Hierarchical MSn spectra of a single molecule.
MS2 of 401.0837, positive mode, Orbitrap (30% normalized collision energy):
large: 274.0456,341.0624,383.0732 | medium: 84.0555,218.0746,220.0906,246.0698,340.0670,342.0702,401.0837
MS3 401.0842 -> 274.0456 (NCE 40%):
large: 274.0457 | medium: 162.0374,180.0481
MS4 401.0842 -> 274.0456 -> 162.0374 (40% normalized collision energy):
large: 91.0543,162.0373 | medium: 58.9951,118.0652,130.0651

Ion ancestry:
C19H18ClN4O2S+ -(C4H5N3O2)-> C15H13ClNS+ -(C6H5Cl)-> C9H8NS+
Which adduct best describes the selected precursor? [M+H]+
Formula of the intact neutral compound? C19H17ClN4O2S
Translate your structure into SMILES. Cc1sc2c(c1C)C(c1ccc(Cl)cc1)=NC(CC(=O)O)c1nnc(C)n1-2
